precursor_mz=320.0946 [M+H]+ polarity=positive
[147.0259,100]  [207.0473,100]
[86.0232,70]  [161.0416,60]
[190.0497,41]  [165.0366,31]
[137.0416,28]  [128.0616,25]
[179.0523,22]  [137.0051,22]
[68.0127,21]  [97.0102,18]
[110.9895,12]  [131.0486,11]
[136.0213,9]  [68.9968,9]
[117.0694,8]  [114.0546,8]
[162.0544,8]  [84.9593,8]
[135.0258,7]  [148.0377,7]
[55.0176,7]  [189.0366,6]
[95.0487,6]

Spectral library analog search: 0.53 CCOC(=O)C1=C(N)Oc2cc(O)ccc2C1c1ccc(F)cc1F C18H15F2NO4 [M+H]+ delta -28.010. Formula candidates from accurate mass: C11H18ClN5O2S (+1.1 ppm), C16H17NO4S (-1.6 ppm), C9H14FN7O3S (+3.2 ppm); 29 CHNOPSFCl formulas within 5 ppm. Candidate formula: C16H17NO4S. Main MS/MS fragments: 207.0473 C11H11O2S+; 190.0497 C10H8NO3+; 179.0523 C10H11OS+; 165.0366 C9H9OS+; 161.0416 C10H9S+; 147.0259 C9H7S+; 137.0416 C8H9S+; 86.0232 C3H4NO2+. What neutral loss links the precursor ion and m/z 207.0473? C5H7NO2. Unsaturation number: 9. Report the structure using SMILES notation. CCOC(=O)C1=C(N)OC2=C(C(=O)CCC2)C1c1cccs1. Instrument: Orbitrap ID-X. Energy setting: NCE 60%.
